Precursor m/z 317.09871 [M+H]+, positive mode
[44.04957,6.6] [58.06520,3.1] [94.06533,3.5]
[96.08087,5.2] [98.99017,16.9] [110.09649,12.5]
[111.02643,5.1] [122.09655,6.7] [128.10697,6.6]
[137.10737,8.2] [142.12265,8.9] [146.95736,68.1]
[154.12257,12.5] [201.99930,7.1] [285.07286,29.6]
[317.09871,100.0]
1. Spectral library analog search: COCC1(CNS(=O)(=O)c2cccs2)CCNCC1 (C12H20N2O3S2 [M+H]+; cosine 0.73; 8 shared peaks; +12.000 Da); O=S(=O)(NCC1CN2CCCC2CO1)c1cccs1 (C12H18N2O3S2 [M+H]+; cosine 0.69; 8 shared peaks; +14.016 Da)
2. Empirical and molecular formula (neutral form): C13H20N2O3S2
3. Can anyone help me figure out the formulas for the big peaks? 285.07286 C12H17N2O2S2+, 201.99930 C7H8NO2S2+, 154.12257 C9H16NO+, 146.95736 C4H3O2S2+, 142.12265 C8H16NO+, 137.10737 C8H13N2+, 122.09655 C8H12N+, 110.09649 C7H12N+
4. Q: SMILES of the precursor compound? COC1CCN(C2CN(S(=O)(=O)c3cccs3)C2)CC1
5. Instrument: Orbitrap ID-X
6. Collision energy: stepped or merged NCE 20/30/45/60
